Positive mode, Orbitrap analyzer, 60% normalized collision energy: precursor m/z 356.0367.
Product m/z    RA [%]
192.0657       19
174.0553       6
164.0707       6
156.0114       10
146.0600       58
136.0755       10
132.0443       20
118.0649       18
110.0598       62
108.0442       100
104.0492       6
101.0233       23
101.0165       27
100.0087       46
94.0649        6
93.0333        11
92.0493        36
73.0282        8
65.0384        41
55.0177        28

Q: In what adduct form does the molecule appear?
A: [M+H]+
Q: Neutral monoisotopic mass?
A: 355.0297
Q: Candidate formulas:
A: C13H13N3O5S2 (-0.7 ppm), C16H9F4NO2S (+1.2 ppm), C12H13Cl2F2N3O3 (-2.2 ppm); 64 CHNOPSFCl formulas within 5 ppm
Q: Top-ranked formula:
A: C13H13N3O5S2
Q: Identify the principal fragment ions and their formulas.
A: 192.0657 C10H10NO3+, 146.0600 C9H8NO+, 132.0443 C8H6NO+, 101.0233 C4H5O3+, 101.0165 C3H5N2S+, 100.0087 C3H4N2S+, 92.0493 C6H6N+, 55.0177 C3H3O+
Q: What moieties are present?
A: carboxylic acid, amide, sulfonamide, benzene ring, thiazole
Q: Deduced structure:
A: O=C(O)CCC(=O)Nc1ccc(S(=O)(=O)Nc2nccs2)cc1
Q: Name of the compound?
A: succinylsulfathiazole
